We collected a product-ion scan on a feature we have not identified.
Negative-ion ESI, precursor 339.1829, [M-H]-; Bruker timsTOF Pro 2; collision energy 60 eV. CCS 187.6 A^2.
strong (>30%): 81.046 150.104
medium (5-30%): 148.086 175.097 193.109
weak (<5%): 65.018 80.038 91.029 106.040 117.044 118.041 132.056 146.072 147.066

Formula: C19H24N4O2
Smiles: Cc1ccc(CCC(=O)N2CCCC(c3cc(C(N)=O)[nH]n3)C2)cc1
